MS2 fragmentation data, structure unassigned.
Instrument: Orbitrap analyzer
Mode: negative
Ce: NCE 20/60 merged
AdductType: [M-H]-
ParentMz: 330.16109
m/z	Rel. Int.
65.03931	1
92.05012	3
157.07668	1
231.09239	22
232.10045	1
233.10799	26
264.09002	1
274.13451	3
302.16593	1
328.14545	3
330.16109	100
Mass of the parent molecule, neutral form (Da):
331.1685
Formula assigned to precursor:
C21H20N3O-
Main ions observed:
233.10799 C16H13N2-; 231.09239 C16H11N2-
Assign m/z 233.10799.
C16H13N2-
Assign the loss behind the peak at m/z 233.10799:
C5H7NO
Molecular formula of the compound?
C21H21N3O
Unsaturation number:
13
Detected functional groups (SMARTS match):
amide, aniline nitrogen, benzene ring, pyridine, pyrrolidine
Inferred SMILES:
c1cccc(Nc2cc(C(=O)N3CCCC3)nc3ccc(C)cc23)c1
